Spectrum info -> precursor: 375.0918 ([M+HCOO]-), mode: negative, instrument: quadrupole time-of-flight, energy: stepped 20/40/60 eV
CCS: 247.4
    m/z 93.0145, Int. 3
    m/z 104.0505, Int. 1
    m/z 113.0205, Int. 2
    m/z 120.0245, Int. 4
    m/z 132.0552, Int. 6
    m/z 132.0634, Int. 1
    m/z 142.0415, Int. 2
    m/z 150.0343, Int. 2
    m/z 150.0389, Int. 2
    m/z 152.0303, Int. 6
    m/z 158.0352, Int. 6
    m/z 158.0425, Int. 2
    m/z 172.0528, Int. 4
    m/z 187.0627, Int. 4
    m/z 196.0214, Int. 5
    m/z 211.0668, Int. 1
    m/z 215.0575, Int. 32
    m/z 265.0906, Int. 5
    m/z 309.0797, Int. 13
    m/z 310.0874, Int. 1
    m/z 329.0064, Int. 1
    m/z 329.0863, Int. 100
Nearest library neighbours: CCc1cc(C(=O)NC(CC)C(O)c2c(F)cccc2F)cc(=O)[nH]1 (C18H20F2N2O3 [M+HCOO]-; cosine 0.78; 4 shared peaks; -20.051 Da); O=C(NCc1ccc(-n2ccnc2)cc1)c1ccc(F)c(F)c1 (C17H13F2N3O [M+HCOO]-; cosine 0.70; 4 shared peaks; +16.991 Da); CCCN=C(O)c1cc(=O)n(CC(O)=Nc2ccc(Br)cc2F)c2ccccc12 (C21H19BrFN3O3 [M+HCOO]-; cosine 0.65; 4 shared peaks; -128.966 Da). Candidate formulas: C11H10N10O3 (-0.4 ppm), C9H17F6N2O2P (+1.3 ppm), C16H12F2N4O2 (+2.3 ppm), C12H19N4O3PS (+6.2 ppm), C15H16F2O6 (+6.4 ppm); 77 CHNOPSFCl formulas within 10 ppm. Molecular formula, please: C16H12F2N4O2. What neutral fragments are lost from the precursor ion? CH2O2 (formic acid from the adduct) to 329.0863. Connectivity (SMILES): O=C(CNC(=O)c1ccc(F)cc1F)Nc1ccc2c[nH]nc2c1. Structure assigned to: 2-[(2,4-difluorophenyl)formamido]-N-(2H-indazol-6-yl)acetamide.
